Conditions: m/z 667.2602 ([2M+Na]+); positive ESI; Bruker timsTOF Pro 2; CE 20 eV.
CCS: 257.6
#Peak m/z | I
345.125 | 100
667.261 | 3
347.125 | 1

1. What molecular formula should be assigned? C16H22N2O3S
